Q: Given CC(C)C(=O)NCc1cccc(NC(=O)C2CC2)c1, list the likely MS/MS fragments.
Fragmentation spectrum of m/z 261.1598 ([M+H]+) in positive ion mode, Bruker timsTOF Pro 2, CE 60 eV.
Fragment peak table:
| m/z | rel. int. |
|---|---|
| 69.033 | 17 |
| 77.039 | 100 |
| 79.054 | 39 |
| 91.054 | 77 |
| 103.055 | 14 |
| 104.050 | 24 |
| 106.065 | 86 |
| 115.055 | 23 |
| 116.061 | 14 |
| 117.058 | 44 |
| 118.065 | 19 |
| 127.055 | 14 |
| 128.062 | 26 |
| 130.066 | 92 |
| 132.045 | 46 |
| 146.060 | 33 |
CCS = 160.4
